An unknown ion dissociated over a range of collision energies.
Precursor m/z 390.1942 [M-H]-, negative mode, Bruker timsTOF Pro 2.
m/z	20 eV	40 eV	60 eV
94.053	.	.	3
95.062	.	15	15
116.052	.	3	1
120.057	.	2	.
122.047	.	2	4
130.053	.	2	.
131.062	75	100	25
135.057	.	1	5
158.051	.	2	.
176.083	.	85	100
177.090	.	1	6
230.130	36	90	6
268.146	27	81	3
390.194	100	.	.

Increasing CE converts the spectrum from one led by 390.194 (C22H24N5O2-) to one led by 176.083 (C9H10N3O-).
{"fragments": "176.083 C9H10N3O-, 131.062 C8H7N2-, 95.062 C5H7N2-", "formula": "C22H25N5O2", "name": "5-[(3aS,6aS)-2-(2-ethyl-1H-imidazole-4-carbonyl)-octahydrocyclopenta[c]pyrrol-3a-yl]-3-benzyl-1,2,4-oxadiazole", "smiles": "CCc1nc(C(=O)N2CC3CCCC3(c3nc(Cc4ccccc4)no3)C2)c[nH]1"}
